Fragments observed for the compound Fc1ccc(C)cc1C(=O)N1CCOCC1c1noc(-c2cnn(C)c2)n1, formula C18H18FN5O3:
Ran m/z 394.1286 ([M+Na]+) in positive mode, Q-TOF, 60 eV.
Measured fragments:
(77.0381 5) C6H5+
(109.0399 5) C5H5N2O+
(109.0448 31) C7H6F+
(117.0693 5)
(134.0592 6) C8H8NO+
(134.0649 9)
(137.0403 100) C8H6FO+
(157.0674 6)
(162.0529 5)
(190.0826 11)
